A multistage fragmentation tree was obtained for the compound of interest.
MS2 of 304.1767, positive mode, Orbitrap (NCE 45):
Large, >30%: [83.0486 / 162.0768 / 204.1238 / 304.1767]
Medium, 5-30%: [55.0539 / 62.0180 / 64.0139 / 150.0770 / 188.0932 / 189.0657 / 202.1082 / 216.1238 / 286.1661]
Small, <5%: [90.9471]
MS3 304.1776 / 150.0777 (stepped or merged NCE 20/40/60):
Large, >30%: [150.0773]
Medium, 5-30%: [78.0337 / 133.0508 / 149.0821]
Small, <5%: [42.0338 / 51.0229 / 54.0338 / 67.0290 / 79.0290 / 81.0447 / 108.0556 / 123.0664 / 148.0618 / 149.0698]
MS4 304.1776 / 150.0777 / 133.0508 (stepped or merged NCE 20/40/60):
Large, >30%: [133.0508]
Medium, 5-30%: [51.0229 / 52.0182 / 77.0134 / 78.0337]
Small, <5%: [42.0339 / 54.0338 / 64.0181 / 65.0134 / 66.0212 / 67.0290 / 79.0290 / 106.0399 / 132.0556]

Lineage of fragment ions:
C15H22N5O2+, minus C9H14O2 gives C6H8N5+, minus H3N gives C6H5N4+
ADDUCT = [M+H]+
FORMULA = C15H21N5O2
SMILES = Cn1ncc2c(N3CC(C)(C)OC4(CCOC4)C3)ncnc21
